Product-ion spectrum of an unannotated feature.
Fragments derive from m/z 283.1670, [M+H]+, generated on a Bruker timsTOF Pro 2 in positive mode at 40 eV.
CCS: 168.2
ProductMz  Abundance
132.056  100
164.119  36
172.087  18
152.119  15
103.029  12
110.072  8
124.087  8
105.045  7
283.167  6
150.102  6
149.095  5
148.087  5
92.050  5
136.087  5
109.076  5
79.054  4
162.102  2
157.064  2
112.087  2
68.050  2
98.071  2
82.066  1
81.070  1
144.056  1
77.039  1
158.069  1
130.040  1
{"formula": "C15H18N6", "name": "6-[({3-ethyl-5H,6H,7H,8H-[1,2,4]triazolo[4,3-a]pyridin-6-yl}methyl)amino]pyridine-3-carbonitrile", "smiles": "CCc1nnc2n1CC(CNc1ccc(C#N)cn1)CC2"}
